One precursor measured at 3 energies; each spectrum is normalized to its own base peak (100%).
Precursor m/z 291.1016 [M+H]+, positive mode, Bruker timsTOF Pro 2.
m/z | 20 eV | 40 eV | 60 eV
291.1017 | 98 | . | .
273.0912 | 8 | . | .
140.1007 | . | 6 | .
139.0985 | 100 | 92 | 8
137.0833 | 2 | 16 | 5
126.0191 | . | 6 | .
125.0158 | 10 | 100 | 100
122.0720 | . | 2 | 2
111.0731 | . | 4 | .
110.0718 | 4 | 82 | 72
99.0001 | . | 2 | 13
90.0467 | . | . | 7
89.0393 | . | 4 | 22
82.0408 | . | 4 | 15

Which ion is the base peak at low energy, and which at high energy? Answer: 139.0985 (C6H11N4+) and 125.0158 (C7H6Cl+), respectively.
{"formula": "C14H15ClN4O", "smiles": "O=C(Cc1ccc(Cl)cc1)N1CCC(c2nnc[nH]2)C1"}
